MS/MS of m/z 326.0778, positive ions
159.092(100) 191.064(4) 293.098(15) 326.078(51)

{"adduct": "[M+H]+", "formula": "C17H15N3S2", "fragments": "191.064 C10H11N2S+; 159.092 C10H11N2+", "rdbe": "12", "smiles": "CCn1c(CSc2nc3ccccc3s2)nc2ccccc21", "instrument": "Orbitrap ID-X", "collision_energy": "20% (normalized)"}
